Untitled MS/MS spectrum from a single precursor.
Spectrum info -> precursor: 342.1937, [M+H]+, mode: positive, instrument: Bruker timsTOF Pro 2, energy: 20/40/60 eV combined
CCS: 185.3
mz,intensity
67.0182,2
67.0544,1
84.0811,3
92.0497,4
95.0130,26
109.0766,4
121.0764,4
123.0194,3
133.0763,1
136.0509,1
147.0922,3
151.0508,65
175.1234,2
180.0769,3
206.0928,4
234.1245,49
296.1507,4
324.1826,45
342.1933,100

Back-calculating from [M+H]+, 342.1937 - 1.0073 yields a neutral mass of 341.1864 Da.
Formula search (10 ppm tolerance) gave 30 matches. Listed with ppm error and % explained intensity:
C15H24FN5O3 +0.3 ppm, 78%
C16H28N3O3P -1.2 ppm, 78%
C18H23N5O2 +3.7 ppm, 100%
The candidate C18H23N5O2 wins on explained fragment intensity; error +3.7 ppm, RDBE 10.
Formulas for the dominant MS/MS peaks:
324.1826 C18H22N5O+, loss of water (H2O)
296.1507 C16H18N5O+, loss of C2H6O
234.1245 C12H16N3O2+, loss of C6H8N2
206.0928 C10H12N3O2+, loss of C8H12N2
151.0508 C7H7N2O2+, loss of C11H17N3
121.0764 C7H9N2+, loss of C11H15N3O2
109.0766 C6H9N2+, loss of C12H15N3O2
Fragment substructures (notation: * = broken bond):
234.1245 *CC1CCCN1C(=O)c1ccc(=O)n(CC)n1
151.0508 *C(=O)c1ccc(=O)n(CC)n1
121.0764 *CNc1cccc(C)n1
109.0766 *Nc1cccc(C)n1
Hence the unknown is CCn1nc(C(=O)N2CCCC2CNc2cccc(C)n2)ccc1=O, corresponding to C18H23N5O2.
